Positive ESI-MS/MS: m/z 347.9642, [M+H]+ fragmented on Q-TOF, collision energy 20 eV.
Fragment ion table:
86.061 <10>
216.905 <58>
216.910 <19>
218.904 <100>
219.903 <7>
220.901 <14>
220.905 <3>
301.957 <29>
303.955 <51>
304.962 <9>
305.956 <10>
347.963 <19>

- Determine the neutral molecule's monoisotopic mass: 346.9560
- The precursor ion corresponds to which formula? C12H12BrClNO4+
- Assign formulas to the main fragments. 86.061 C4H8NO+
- Determine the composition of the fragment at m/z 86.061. C4H8NO+
- Which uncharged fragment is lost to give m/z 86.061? C8H4BrClO3
- Which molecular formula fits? C12H11BrClNO4
- Rings/DBs: 7
- Structural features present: carboxylic acid; amide; benzene ring; morpholine; aryl chloride; aryl bromide
- Output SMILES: O=C(O)C1CN(C(=O)c2cc(Br)ccc2Cl)CCO1
